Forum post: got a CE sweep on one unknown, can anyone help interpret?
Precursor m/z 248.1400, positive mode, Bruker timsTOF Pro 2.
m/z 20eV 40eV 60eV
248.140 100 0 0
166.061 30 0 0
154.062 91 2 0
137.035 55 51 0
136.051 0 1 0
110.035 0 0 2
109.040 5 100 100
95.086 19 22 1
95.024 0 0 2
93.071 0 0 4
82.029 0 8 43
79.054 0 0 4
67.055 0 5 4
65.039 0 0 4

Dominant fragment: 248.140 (C13H18N3O2+) at low energy, 109.040 (C5H5N2O+) at high energy.
- What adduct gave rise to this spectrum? [M+H-H2O]+
- Top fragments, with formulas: 166.061 C7H8N3O2+, 154.062 C6H8N3O2+, 137.035 C6H5N2O2+, 109.040 C5H5N2O+, 95.086 C7H11+, 82.029 C4H4NO+
- What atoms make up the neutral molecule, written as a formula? C13H19N3O3
- SMILES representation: COc1cnc(C(=O)NCC2CCCCC2O)nc1
- Molecule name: N-{[(1S,2R)-2-hydroxycyclohexyl]methyl}-5-methoxypyrimidine-2-carboxamide
